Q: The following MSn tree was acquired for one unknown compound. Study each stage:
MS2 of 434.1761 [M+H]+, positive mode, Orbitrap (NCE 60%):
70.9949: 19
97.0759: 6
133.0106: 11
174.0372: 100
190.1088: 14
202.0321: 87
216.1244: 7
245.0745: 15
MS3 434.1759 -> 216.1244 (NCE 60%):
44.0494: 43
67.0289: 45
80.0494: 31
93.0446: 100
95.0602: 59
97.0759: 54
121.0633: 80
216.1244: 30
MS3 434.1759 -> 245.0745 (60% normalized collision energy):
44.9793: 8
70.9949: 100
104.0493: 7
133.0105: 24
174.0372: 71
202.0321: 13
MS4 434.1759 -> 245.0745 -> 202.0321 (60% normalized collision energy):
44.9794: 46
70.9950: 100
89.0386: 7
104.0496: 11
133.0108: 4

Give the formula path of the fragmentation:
C22H24N7OS+ -(C11H10N2OS)-> C11H14N5+
C22H24N7OS+ -(C9H11N5)-> C13H13N2OS+ -(C2H5N)-> C11H8NOS+
Empirical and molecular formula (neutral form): C22H23N7OS. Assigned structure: s1c(-c2ccccc2)nc(C)c1C(=O)NCCNc1cc(-n2nc(C)cc2C)ncn1.
